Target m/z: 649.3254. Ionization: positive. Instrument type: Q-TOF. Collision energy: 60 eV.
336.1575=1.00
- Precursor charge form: [2M+Na]+
- MolecularFormula: C19H23NO3
- Give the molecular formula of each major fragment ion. 336.1575 C19H23NNaO3+
- What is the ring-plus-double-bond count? 9
